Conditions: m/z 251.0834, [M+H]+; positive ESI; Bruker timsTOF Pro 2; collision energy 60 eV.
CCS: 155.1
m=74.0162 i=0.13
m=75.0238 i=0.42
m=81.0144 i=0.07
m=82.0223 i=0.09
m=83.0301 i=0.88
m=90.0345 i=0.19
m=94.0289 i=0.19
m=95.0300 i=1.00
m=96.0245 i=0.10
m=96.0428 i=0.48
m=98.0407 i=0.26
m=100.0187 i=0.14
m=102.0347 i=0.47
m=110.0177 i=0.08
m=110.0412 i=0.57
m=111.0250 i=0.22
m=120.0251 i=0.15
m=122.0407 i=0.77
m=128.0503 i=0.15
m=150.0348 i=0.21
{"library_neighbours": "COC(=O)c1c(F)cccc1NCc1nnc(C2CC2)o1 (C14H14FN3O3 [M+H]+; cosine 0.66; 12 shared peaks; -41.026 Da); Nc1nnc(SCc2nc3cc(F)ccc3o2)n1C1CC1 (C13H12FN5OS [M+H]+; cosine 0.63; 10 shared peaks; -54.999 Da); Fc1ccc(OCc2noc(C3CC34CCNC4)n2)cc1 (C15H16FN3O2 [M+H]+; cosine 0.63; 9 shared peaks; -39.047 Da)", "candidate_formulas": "C7H14F4N2OS (-0.7 ppm), C12H11FN2O3 (+3.0 ppm), C6H12FN6O2P (+7.1 ppm), C7H11F5N2O2 (+8.2 ppm); 22 CHNOPSFCl formulas within 10 ppm", "formula": "C12H11FN2O3", "fragments": "122.0407 C7H5FN+, 95.0300 C6H4F+, 83.0301 C5H4F+", "smiles": "Cc1cc(CC(=O)Nc2cc(F)ccc2O)no1"}
